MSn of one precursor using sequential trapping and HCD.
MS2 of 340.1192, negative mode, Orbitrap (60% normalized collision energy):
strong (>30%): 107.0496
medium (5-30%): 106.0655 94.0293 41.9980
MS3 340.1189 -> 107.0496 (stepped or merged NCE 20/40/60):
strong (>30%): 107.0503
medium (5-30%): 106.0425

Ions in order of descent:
C19H18NO5- -(C12H11NO4)-> C7H7O-
Adduct:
[M-H]-
Provide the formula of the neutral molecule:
C19H19NO5
Assigned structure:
Cc1ccccc1OCC(=O)NCC(O)(c1ccoc1)c1ccco1
